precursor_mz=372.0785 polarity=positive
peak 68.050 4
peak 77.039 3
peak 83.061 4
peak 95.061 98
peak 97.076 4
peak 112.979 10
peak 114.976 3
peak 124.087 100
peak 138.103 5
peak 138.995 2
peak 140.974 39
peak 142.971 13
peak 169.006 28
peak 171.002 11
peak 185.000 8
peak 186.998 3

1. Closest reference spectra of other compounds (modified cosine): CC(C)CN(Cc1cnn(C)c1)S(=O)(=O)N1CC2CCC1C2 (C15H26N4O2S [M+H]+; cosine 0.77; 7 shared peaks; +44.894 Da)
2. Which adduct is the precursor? [M+H]+
3. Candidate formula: C15H18ClN3O4S
4. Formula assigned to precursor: C15H19ClN3O4S+
5. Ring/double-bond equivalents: 8
6. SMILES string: CCN(Cc1cnn(C)c1)S(=O)(=O)c1cc2c(cc1Cl)OCCO2
7. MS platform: Bruker timsTOF Pro 2
8. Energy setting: 60 eV
9. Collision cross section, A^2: 186.5
